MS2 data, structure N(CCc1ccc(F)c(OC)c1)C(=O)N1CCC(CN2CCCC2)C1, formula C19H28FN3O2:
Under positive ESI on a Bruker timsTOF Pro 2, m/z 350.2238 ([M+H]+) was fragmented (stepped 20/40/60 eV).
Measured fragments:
mass_to_charge: [350.225,84.081,181.134,155.155]
intensity: [100,64,37,9]
ion: ["C19H29FN3O2+","C5H10N+","C10H17N2O+","C9H19N2+"]
Ion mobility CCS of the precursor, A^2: 174.3
